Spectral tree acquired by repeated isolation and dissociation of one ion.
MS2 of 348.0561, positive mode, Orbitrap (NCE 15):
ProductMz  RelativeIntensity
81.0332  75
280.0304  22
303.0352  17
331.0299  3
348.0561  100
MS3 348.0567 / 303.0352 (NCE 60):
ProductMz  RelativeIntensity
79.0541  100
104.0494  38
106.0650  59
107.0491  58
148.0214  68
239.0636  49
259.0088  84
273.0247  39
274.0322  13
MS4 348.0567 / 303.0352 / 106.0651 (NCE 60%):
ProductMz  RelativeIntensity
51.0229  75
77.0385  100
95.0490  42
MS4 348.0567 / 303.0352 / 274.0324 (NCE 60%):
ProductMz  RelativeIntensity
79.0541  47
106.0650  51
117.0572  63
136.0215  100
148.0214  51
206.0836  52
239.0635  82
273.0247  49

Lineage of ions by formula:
C16H15ClN3O2S+, minus CH3NO gives C15H12ClN2OS+, minus CHO gives C14H11ClN2S+
Adduct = [M+H]+
Formula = C16H14ClN3O2S
Smiles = O=C(Cc1csc(Nc2cccc(Cl)c2)n1)NCc1ccco1
